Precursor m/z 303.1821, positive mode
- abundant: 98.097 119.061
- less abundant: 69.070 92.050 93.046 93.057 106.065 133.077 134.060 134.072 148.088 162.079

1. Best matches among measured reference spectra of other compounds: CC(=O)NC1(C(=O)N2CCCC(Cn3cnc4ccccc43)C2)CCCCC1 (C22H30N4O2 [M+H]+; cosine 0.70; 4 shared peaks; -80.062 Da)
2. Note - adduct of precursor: [M+H]+
3. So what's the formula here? C16H22N4O2
4. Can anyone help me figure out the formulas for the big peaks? 119.061 C7H7N2+; 98.097 C6H12N+; 92.050 C6H6N+
5. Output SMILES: CC1(C)CN(CC(=O)Nc2[nH]nc(-c3ccc(C)o3)c2C)C1
6. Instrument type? Bruker timsTOF Pro 2
7. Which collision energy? 60 eV
8. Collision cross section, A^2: 180.3
